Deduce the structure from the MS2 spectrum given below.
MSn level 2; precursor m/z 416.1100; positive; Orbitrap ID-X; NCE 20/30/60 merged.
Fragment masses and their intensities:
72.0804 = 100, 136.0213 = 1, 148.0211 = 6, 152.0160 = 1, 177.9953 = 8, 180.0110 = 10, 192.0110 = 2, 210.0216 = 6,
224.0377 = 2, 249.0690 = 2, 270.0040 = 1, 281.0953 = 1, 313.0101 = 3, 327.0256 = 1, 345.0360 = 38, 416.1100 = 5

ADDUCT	[M+H]+
NEUTRAL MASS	415.1024
PRECURSOR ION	C20H22N3O3S2+
FRAGMENTS	345.0360 C16H13N2O3S2+; 313.0101 C15H9N2O2S2+; 210.0216 C9H8NO3S+; 180.0110 C8H6NO2S+; 177.9953 C8H4NO2S+; 148.0211 C8H6NS+; 72.0804 C4H10N+
FORMULA	C20H21N3O3S2
RDBE	12
GROUPS	ester, amide, methoxy, tertiary amine, benzene ring, thiophene, thiazole
SMILES	COC(=O)c1c(NC(=O)c2nc3ccccc3s2)sc2c1CCN(C(C)C)C2
